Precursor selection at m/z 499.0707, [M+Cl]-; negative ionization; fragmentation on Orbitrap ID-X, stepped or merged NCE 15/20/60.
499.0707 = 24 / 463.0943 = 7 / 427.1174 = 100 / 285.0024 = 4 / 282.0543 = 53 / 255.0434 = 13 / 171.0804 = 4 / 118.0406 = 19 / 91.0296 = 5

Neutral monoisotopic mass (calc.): 464.1031
Anyone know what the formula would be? C22H18Cl2N8
Q: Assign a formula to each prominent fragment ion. 463.0943 C22H17Cl2N8-; 427.1174 C22H16ClN8-; 255.0434 C13H8ClN4-; 118.0406 C6H4N3-; 91.0296 C5H3N2-
Observed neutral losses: ClH (hydrogen chloride) to 463.0943
Can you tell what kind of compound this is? Organoheterocyclic compounds > Diazines > Pyrimidines and pyrimidine derivatives
Identify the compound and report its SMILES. Cc1cnc(-c2cnc(NCCNc3ccc(C#N)cn3)nc2-c2ccc(Cl)cc2Cl)[nH]1
